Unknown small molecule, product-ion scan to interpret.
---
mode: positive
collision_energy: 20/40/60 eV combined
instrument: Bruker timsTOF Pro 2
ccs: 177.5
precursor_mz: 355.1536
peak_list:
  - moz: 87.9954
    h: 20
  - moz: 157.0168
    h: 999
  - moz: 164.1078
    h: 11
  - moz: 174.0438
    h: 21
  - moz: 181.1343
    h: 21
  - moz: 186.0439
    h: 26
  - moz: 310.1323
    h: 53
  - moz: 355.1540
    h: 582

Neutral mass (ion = [M+H]+): 355.1536 - 1.0073 = 354.1463 Da.
Filtering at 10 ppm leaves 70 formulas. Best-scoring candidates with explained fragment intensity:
C11H20F2N6O5 0.0 ppm, 100%
C16H23ClN4O3 +1.3 ppm, 100%
C15H23N4O4P +1.8 ppm, 100%
C14H22N6O3S -3.1 ppm, 100%
C16H23ClN4O3 and C11H20F2N6O5 tie on the fragments. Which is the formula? C16H23ClN4O3 (+1.3 ppm, RDBE 7).
Interpreting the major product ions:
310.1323 C15H21ClN3O2+, loss of formamide (or NH3 + CO) (CH3NO)
157.0168 C6H6ClN2O+, loss of C10H18N2O2
Pieces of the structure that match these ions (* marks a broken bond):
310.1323 *C1CCC(C2CCN(C(=O)c3nn(C)c(C)c3Cl)CC2)O1
157.0168 *C(=O)c1nn(C)c(C)c1Cl
Assigned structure Cc1c(Cl)c(C(=O)N2CCC(C3CCC(C(N)=O)O3)CC2)nn1C; molecular formula C16H23ClN4O3.
